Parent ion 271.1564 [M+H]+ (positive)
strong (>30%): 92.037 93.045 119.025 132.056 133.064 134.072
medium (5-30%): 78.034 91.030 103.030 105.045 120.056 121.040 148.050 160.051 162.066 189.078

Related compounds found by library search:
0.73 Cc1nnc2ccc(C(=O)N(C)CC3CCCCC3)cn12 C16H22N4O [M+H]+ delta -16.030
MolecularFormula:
C15H18N4O
Main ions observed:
189.078 C9H9N4O+, 134.072 C7H8N3+, 132.056 C7H6N3+, 120.056 C6H6N3+, 78.034 C5H4N+
Predicted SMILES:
C1CCCC12CN(C(=O)c1ccc3nnc(C)n3c1)C2
MS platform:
Bruker timsTOF Pro 2
Which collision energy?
60 eV
CCS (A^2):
170.8
